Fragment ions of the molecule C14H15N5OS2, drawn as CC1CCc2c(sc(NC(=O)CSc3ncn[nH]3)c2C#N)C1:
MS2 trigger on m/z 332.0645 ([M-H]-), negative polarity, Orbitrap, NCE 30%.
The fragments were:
• 111.9969 → 0.05;
• 139.9915 → 1.00;
• 164.0531 → 0.31;
• 191.0639 → 0.32;
• 332.0638 → 0.02
